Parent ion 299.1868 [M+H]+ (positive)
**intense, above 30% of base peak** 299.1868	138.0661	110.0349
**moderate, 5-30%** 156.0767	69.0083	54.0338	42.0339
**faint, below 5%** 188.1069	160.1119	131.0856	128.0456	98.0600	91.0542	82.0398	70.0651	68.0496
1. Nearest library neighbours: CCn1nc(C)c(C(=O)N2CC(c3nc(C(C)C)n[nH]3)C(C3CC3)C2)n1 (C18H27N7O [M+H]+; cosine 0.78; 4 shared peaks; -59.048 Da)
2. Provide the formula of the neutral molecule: C17H22N4O
3. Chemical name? 1-(2-ethyl-5-methyl-2H-1,2,3-triazole-4-carbonyl)-1,2,3,4,5,6-hexahydro-1-benzazocine
4. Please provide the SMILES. CCn1nc(C)c(C(=O)N2CCCCCc3ccccc32)n1
5. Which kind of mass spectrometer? Orbitrap ID-X, MSn scans merged into one pseudo-MS2
6. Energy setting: merged NCE 20/30/40/60
